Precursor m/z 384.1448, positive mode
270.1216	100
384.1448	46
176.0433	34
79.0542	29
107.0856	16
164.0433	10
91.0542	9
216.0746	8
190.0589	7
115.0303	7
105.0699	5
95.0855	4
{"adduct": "[M+H]+", "candidate_formulas": "C12H23FN5O6P (+1.4 ppm), C17H17F4N5O (+1.6 ppm), C10H25F3N5O3PS (+1.9 ppm), C13H25F4NO5S (-3.7 ppm); 49 CHNOPSFCl formulas within 5 ppm", "formula": "C17H17F4N5O", "fragments": "270.1216 C13H15F3N3+, 176.0433 C6H5F3N3+, 79.0542 C6H7+", "smiles": "Fc1cnc(OCC23CCCC2CN(c2ccc(C(F)(F)F)nn2)C3)nc1", "instrument": "Orbitrap ID-X", "collision_energy": "stepped or merged NCE 20/30/60"}
